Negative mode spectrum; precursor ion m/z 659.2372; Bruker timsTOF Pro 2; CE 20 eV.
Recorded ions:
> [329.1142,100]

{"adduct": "[2M-H]-", "formula": "C17H18N2O5", "fragments": "329.1142 C17H17N2O5-"}
